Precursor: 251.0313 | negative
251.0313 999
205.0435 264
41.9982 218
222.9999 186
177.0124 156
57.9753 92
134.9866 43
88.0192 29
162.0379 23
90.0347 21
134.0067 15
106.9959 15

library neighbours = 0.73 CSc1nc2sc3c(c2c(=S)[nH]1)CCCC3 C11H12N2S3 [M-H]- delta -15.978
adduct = [M-H]-
candidate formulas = C10H14ClFO2S (-0.5 ppm), C8H8ClF3N4 (-1.5 ppm), C11H12N2OS2 (-2.1 ppm), C5H11F3N2O4S (-2.3 ppm), C11H4N6O2 (-4.0 ppm); 19 CHNOPSFCl formulas within 5 ppm
formula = C11H12N2OS2
smiles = CSc1nc2sc3c(c2c(=O)[nH]1)CCCC3
instrument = Orbitrap ID-X, MSn scans merged into one pseudo-MS2
collision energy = NCE 20/40/45/60 merged
